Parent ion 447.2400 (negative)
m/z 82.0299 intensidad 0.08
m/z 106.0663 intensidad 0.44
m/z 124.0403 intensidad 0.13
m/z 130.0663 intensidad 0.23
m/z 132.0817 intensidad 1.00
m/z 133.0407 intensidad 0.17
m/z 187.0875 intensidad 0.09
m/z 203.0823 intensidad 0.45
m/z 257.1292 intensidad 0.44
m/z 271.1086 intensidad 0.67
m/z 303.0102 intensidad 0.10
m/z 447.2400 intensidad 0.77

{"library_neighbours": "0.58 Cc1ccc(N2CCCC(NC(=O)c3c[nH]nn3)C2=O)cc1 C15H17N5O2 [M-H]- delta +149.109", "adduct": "[M-H]-", "formula": "C26H32N4O3", "smiles": "Cc1cccc(N2CCN(C(=O)C3CC(=O)N(c4cccc(NC(=O)C(C)C)c4)C3)CC2)c1", "name": "2-METHYL-N-(3-{4-[4-(3-METHYLPHENYL)PIPERAZINE-1-CARBONYL]-2-OXOPYRROLIDIN-1-YL}PHENYL)PROPANAMIDE", "instrument": "Orbitrap ID-X, MSn scans merged into one pseudo-MS2", "collision_energy": "merged NCE 20/40/60"}
